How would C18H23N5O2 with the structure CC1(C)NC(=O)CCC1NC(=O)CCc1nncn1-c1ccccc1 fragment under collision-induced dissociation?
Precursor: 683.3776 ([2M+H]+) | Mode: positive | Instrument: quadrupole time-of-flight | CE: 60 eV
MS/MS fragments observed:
**large [>30%]** 199.0986; 200.0822; 324.1825; 342.1938
**medium [5-30%]** 217.1087
**small [<5%]** 126.0913
CCS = 260.4
